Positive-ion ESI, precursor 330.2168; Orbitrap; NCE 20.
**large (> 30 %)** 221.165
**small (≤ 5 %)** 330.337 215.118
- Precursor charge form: [M+H]+
- Which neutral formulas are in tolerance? C14H28ClN7 (+0.2 ppm), C14H27F4N3O (+1.5 ppm), C19H27N3O2 (-2.4 ppm); 10 CHNOPSFCl formulas within 5 ppm
- Neutral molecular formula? C19H27N3O2
- Fragment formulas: 221.165 C13H21N2O+, 215.118 C13H15N2O+
- What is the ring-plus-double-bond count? 8
- Give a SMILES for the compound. Cc1cc(OCC2CCN(C3CCN(C4CC4)C3=O)CC2)ccn1
